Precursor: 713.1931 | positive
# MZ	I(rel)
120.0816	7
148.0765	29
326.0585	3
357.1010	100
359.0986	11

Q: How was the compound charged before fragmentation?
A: [2M+H]+
Q: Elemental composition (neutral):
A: C19H17ClN2O3
Q: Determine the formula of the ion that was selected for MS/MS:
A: C38H35Cl2N4O6+
Q: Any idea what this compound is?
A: 5-chloro-N-methyl-N-{[4-(methylcarbamoyl)phenyl]methyl}-1-benzofuran-2-carboxamide
Q: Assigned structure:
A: CNC(=O)c1ccc(CN(C)C(=O)c2cc3cc(Cl)ccc3o2)cc1
Q: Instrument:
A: Bruker timsTOF Pro 2
Q: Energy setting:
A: stepped 20/40/60 eV
Q: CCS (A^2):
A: 253.5
